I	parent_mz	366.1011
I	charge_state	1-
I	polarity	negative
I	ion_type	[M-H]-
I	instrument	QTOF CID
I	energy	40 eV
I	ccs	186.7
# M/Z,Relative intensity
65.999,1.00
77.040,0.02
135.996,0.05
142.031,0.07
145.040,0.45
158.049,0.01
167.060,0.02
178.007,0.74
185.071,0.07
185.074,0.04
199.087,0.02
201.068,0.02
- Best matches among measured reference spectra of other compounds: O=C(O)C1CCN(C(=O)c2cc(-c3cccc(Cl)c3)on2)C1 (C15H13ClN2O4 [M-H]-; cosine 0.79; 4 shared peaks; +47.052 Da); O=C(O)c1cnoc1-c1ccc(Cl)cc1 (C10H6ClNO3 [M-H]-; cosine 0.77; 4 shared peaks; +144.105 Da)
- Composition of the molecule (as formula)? C20H18ClN3O2
- Identify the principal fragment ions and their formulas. 178.007 C9H5ClNO-; 145.040 C8H5N2O-; 65.999 C3NO-
- Which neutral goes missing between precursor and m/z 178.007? C11H12N2O
- SMILES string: Clc1ccccc1-c1cnc(CNc2ccccc2C(=O)NCC=C)o1
